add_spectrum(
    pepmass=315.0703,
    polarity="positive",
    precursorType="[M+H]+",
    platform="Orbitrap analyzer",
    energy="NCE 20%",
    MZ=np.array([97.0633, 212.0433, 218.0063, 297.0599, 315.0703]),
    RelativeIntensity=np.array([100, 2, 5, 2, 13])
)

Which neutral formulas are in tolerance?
C12H9F3N4O3 (+1.1 ppm), C8H19N4O3PS2 (-1.9 ppm), C9H10F4N4O4 (-2.5 ppm), C9H11ClN8O3 (-3.9 ppm); 36 CHNOPSFCl formulas within 5 ppm
Give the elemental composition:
C12H9F3N4O3
Fragmentation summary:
218.0063 C8H3F3NO3+, 97.0633 C4H7N3+
Which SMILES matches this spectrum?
Cn1ccc(NC(=O)c2ccc(C(F)(F)F)cc2[N+](=O)[O-])n1
